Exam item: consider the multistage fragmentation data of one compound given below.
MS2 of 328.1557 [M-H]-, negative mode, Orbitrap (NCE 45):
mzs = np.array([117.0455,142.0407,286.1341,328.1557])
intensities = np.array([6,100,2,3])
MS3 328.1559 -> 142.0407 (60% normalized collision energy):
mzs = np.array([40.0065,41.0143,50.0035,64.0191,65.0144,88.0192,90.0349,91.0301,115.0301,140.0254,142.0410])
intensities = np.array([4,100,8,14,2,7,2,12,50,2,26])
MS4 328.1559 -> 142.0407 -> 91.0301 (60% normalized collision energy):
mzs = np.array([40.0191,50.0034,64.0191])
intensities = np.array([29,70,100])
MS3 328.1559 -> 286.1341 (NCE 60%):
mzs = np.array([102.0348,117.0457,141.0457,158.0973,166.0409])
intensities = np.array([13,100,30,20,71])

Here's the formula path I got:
C20H18N5- -(CH2N2)-> C19H16N3-
So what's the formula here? C20H19N5
Give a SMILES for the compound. Cc1cc(C)c(Nc2ccnc(Nc3ccc(C#N)cc3)n2)c(C)c1
Common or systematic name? Dapivirine
